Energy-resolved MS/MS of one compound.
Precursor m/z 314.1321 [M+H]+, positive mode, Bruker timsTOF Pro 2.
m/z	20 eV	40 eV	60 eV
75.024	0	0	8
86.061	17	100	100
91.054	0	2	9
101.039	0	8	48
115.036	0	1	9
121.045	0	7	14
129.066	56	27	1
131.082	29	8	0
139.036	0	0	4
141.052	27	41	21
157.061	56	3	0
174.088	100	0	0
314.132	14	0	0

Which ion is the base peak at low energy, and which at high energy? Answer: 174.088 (C6H12N3O3+) and 86.061 (C4H8NO+), respectively.
1. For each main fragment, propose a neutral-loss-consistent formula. 174.088 C6H12N3O3+, 157.061 C6H9N2O3+, 141.052 C8H7F2+, 131.082 C5H11N2O2+, 129.066 C5H9N2O2+, 121.045 C8H6F+, 101.039 C8H5+, 86.061 C4H8NO+
2. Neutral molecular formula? C14H17F2N3O3
3. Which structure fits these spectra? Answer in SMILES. CC(NC(=O)N1CCOC(C(N)=O)C1)c1cccc(F)c1F
